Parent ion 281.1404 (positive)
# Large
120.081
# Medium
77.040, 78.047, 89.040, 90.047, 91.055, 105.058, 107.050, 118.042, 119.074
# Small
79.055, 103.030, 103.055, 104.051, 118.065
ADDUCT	[M+H]+
FORMULA	C16H16N4O
SMILES	CNC(=O)c1ccc(CN(C)c2ccc(C#N)cn2)cc1
INSTRUMENT	Bruker timsTOF Pro 2
COLLISION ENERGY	60 eV
CCS	173.9
